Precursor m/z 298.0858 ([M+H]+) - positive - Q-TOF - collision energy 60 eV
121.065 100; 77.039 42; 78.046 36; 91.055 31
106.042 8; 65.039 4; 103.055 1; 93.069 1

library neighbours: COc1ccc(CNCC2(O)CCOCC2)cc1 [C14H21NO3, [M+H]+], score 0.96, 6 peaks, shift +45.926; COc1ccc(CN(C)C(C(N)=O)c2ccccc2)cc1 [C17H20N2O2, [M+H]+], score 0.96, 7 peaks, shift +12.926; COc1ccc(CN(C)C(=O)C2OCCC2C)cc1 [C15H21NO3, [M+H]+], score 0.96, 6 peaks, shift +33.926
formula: C12H15N3O4S
fragments: 121.065 C8H9O+; 91.055 C7H7+; 78.046 C6H6+; 77.039 C6H5+; 65.039 C5H5+
smiles: COc1ccc(CNS(=O)(=O)c2c(N)noc2C)cc1
